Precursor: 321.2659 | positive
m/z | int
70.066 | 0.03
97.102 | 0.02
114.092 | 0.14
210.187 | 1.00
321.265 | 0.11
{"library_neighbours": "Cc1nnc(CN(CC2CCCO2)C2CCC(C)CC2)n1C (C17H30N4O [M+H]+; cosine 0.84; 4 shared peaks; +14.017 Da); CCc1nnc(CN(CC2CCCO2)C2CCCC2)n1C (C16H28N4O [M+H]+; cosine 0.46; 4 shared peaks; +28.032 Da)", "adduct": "[M+H]+", "candidate_formulas": "C18H32N4O (+3.2 ppm), C17H36O5 (+7.3 ppm), C11H29FN10 (+8.0 ppm); 7 CHNOPSFCl formulas within 10 ppm", "formula": "C18H32N4O", "fragments": "210.187 C13H24NO+; 114.092 C6H12NO+; 70.066 C4H8N+", "smiles": "CCc1nnc(CN(CC2CCCO2)C2CCC(C)CC2)n1C", "instrument": "Bruker timsTOF Pro 2", "collision_energy": "20/40/60 eV combined"}
